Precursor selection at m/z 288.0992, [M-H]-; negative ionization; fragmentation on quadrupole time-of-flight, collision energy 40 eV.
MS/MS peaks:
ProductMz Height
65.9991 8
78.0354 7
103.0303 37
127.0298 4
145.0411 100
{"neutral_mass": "289.1063", "formula": "C14H15N3O4", "precursor_ion": "C14H14N3O4-", "groups": "carboxylic acid, amide, pyridine", "smiles": "CC(C)C(NC(=O)c1cc(-c2cccnc2)on1)C(=O)O"}
